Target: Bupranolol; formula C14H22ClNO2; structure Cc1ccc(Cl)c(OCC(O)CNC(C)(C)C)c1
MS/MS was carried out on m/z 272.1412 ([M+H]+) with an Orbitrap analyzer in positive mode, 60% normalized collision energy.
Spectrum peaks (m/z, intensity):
56.049 100 C3H6N+
57.070 48 C4H9+
74.060 22 C3H8NO+
91.054 29 C7H7+
117.070 6 C9H9+
125.015 13 C7H6Cl+
127.031 12 C7H8Cl+
155.026 18 C8H8ClO+
